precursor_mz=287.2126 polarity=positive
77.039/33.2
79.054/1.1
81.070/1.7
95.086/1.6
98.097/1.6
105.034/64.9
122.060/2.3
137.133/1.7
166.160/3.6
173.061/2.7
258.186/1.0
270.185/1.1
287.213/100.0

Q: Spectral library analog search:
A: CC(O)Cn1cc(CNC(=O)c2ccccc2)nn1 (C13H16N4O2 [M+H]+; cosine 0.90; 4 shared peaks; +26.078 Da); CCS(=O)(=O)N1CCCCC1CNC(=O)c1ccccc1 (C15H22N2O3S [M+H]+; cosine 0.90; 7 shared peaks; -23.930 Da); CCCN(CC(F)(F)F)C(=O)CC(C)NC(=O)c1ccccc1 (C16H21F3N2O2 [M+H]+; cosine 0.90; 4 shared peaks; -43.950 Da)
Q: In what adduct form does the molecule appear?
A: [M+H]+
Q: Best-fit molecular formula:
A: C18H26N2O
Q: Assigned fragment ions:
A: 166.160 C11H20N+; 105.034 C7H5O+; 77.039 C6H5+
Q: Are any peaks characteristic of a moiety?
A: 105.034 = benzoyl, 77.039 = phenyl
Q: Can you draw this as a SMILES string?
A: N1CCC(C2CCCCCN2C(=O)c2ccccc2)CC1
Q: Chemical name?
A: 1-benzoyl-2-(piperidin-4-yl)azepane
Q: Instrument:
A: Bruker timsTOF Pro 2
Q: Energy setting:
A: stepped 20/40/60 eV
Q: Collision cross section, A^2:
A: 168.5
